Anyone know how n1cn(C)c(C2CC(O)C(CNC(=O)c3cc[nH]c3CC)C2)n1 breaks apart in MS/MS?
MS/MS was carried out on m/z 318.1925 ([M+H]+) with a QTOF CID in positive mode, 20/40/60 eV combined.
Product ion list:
+++ [over 30%]: 122.061,197.141
++ [5 to 30%]: 94.066,107.037,162.104,179.130,318.193
Ion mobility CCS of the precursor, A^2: 176.1
